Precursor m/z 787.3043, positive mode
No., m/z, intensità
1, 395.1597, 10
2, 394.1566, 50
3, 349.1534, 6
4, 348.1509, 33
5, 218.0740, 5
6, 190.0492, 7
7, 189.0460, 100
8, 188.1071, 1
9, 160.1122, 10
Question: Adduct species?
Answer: [2M+H]+
Question: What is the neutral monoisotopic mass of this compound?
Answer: 393.1489
Question: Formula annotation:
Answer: C22H20FN3O3
Question: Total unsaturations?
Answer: 14
Question: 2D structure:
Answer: O=C(c1ccc(-n2cccn2)c(F)c1)N1CCC(C(=O)O)(c2ccccc2)CC1
Question: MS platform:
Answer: Bruker timsTOF Pro 2
Question: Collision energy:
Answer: 60 eV
Question: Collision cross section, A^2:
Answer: 271.0
